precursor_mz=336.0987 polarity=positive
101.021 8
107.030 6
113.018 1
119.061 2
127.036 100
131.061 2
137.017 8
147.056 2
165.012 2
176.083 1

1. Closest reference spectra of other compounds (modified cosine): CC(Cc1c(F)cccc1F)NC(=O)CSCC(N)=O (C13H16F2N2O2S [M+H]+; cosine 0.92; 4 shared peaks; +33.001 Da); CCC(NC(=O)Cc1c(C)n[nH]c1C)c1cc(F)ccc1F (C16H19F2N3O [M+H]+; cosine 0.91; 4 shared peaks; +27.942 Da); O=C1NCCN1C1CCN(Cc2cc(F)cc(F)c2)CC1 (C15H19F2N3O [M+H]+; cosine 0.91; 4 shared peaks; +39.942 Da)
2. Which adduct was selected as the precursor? [M+H]+
3. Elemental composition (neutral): C16H15F2N3OS
4. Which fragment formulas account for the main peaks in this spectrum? 127.036 C7H5F2+
5. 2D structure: O=C1C(Sc2ncccn2)CCCN1Cc1ccc(F)cc1F
6. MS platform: Bruker timsTOF Pro 2
7. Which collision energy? 60 eV
8. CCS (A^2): 171.2
